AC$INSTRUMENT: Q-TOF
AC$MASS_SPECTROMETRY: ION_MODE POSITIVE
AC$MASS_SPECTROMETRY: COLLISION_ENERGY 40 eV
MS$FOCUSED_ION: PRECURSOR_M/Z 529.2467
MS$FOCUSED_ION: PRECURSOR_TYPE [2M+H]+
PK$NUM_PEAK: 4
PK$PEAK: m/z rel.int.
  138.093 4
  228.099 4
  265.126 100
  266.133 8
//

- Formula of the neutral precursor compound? C13H14F2N4
